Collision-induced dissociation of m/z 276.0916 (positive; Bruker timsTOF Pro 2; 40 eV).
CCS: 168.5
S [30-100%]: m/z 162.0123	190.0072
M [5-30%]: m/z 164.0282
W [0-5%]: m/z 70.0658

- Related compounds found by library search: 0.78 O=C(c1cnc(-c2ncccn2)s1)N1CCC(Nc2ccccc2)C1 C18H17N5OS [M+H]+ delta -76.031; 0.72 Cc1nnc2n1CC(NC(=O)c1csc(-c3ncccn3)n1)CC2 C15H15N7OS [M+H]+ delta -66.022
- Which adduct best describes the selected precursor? [M+H]+
- If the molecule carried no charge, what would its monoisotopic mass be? 275.0841
- Formula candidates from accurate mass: C12H13N5OS (+0.9 ppm), C11H15ClFN3O2 (+2.3 ppm), C7H13F4N5S (+5.6 ppm); 32 CHNOPSFCl formulas within 10 ppm
- Formula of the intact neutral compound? C12H13N5OS
- Note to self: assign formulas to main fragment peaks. 190.0072 C8H4N3OS+; 164.0282 C7H6N3S+; 162.0123 C7H4N3S+
- Proposed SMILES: O=C(NC1CCNC1)c1cnc(-c2ncccn2)s1
